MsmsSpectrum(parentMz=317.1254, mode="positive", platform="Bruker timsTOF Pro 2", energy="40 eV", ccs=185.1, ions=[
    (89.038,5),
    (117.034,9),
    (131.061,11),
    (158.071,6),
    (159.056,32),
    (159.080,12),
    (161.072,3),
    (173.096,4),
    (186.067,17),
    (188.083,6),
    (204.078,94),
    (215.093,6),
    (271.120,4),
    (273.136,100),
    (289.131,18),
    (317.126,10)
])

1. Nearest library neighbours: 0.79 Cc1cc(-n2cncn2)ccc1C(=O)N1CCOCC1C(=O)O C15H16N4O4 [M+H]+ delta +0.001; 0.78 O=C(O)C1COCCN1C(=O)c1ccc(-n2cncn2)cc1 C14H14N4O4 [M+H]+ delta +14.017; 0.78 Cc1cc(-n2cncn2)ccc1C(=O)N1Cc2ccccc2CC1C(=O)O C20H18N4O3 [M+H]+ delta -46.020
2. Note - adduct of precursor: [M+H]+
3. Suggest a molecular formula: C15H16N4O4
4. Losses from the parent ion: CO (carbon monoxide) to 289.131; CO2 (carbon dioxide) to 273.136
5. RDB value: 10
6. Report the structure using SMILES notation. Cc1cc(C(=O)N2CCOCC2C(=O)O)ccc1-n1cncn1
7. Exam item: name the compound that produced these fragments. 4-[3-methyl-4-(1H-1,2,4-triazol-1-yl)benzoyl]morpholine-3-carboxylic acid
